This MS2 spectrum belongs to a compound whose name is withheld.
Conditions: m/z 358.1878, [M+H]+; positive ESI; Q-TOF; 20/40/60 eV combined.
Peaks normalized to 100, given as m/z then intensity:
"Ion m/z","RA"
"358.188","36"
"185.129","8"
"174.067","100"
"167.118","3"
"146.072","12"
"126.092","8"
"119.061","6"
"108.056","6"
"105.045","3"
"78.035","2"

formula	C18H23N5O3
smiles	CNC(=O)C12CCOCC1CN(C(=O)c1cnc3cc(C)nn3c1C)C2
